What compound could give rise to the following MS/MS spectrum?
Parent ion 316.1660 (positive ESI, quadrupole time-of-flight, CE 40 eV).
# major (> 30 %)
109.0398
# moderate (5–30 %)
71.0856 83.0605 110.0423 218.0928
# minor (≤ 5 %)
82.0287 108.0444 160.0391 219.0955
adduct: [M+H]+
formula: C17H21N3O3
smiles: CCC(CC)C(=O)Oc1ccc(NC(=O)c2cnn(C)c2)cc1
